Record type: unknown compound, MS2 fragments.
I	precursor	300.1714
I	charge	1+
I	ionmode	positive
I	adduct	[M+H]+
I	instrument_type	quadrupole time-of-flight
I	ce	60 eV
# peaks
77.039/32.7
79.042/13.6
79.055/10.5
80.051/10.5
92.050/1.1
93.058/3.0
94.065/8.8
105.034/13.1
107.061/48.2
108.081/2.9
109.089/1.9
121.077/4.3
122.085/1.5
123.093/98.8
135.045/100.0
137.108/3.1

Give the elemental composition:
C17H21N3O2
Resolved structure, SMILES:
CN(Cc1ccc2c(c1)OCO2)Cc1cnccc1N(C)C
